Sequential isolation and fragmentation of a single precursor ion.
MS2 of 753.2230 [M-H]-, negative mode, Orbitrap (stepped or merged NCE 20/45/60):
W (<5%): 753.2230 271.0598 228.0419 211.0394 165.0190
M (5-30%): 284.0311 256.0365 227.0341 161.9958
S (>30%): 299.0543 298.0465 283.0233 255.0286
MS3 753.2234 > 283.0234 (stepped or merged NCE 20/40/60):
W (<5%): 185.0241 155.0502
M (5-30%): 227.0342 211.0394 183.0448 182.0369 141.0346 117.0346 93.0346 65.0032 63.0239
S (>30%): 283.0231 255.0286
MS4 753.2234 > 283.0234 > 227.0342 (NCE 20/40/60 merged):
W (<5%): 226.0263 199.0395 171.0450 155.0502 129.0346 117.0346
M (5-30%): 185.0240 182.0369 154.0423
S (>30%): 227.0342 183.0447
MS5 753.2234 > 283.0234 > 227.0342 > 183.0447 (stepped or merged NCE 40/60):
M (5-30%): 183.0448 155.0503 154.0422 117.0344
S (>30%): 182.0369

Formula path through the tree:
C34H41O19- -(C19H34O13)-> C15H7O6- -(C2O2)-> C13H7O4- -(CO2)-> C12H7O2-
Formula:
C34H42O19
Structure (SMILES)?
COc1cc(O)c2c(=O)c(OC3OC(COC4OC(C)C(O)C(OC5OC(C)C(O)C(O)C5O)C4O)C(O)C(O)C3O)c(-c3ccc(O)cc3)oc2c1
Give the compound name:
Catharticin
Dominant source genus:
Rhamnus
